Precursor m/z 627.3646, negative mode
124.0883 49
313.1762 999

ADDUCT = [2M-H]-
NEUTRAL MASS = 314.1855
FORMULA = C16H22N6O
FRAGMENTS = 313.1762 C16H21N6O-, 124.0883 C6H10N3-
SMILES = n1(C)nc(CC)cc1NC(=O)C1CCN(c2cnccn2)CC1
INSTRUMENT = Bruker timsTOF Pro 2
COLLISION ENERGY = 40 eV
CCS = 257.0
